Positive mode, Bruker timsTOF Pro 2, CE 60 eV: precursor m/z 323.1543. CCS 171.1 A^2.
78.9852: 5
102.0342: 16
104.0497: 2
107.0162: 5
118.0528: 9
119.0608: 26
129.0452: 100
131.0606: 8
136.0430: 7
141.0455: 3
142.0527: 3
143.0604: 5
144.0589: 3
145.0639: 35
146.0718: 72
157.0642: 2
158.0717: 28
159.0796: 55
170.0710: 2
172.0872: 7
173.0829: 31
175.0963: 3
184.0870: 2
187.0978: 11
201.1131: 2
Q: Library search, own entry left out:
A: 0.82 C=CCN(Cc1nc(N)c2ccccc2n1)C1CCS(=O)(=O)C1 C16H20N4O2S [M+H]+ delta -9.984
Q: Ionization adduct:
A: [M+H]+
Q: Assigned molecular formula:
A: C15H22N4O2S
Q: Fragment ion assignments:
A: 173.0829 C9H9N4+; 146.0718 C8H8N3+; 129.0452 C8H5N2+
Q: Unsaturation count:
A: 7
Q: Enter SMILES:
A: CC(C)N(CCS(C)(=O)=O)Cc1nc(N)c2ccccc2n1
Q: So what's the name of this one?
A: 2-{[(2-methanesulfonylethyl)(propan-2-yl)amino]methyl}quinazolin-4-amine
